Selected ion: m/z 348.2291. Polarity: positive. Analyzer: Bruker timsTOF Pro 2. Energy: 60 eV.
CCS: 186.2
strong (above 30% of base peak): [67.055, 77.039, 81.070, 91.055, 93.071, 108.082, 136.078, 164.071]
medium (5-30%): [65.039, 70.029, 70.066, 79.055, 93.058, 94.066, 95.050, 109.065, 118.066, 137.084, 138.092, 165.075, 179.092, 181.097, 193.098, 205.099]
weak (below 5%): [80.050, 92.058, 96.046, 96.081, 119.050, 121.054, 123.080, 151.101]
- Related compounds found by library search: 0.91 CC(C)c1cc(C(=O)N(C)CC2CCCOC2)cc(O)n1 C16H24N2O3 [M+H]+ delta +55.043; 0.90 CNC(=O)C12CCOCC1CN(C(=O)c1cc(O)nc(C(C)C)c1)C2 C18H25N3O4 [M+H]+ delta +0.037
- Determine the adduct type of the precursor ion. [M+H]+
- Candidate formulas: C19H29N3O3 (+2.7 ppm), C9H27F2N9O3 (+3.8 ppm), C16H33N3O3S (-7.0 ppm), C24H29NO (-8.9 ppm), C17H28F3N3O (+9.7 ppm); 20 CHNOPSFCl formulas within 10 ppm
- Formula: C19H29N3O3
- RDB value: 7
- Annotated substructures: amide, pyridine, piperidine
- Elucidated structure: CC(C)c1cc(C(=O)N2CCCC(CC(C)(C)C(N)=O)C2)cc(O)n1
- Best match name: 3-{1-[2-hydroxy-6-(propan-2-yl)pyridine-4-carbonyl]piperidin-3-yl}-2,2-dimethylpropanamide
